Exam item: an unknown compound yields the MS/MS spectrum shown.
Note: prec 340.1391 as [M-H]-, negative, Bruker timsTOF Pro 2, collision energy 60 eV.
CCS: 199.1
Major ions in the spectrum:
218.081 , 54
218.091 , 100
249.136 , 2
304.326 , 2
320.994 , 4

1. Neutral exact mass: 341.1463
2. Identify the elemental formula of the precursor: C15H17F3N5O-
3. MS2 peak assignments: 218.091 C9H11F3N3-
4. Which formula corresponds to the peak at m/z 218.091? C9H11F3N3-
5. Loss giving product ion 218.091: C6H6N2O
6. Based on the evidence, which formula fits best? C15H18F3N5O
7. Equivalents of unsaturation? 8
8. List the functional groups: amide; piperidine; imidazole; pyrazole; trifluoromethyl
9. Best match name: 1-(5-ethyl-1H-pyrazole-4-carbonyl)-4-[5-(trifluoromethyl)-1H-imidazol-2-yl]piperidine
10. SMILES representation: CCc1[nH]ncc1C(=O)N1CCC(c2ncc(C(F)(F)F)[nH]2)CC1
